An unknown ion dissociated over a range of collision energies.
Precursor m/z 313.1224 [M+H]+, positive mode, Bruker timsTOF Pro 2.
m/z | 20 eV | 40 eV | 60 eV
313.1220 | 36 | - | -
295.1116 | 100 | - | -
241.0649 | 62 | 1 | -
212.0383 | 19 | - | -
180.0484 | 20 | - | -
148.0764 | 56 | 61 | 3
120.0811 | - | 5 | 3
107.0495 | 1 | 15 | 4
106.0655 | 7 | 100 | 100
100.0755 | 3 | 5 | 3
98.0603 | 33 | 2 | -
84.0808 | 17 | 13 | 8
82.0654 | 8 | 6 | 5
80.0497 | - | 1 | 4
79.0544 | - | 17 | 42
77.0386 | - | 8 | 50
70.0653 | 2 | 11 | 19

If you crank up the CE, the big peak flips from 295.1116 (C14H19N2O3S+) to 106.0655 (C7H8N+).
Which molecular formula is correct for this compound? C14H20N2O4S. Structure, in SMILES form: CC(=O)Nc1ccc(C)c(S(=O)(=O)N2CCCC2CO)c1. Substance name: N-(3-{[2-(hydroxymethyl)pyrrolidin-1-yl]sulfonyl}-4-methylphenyl)acetamide.
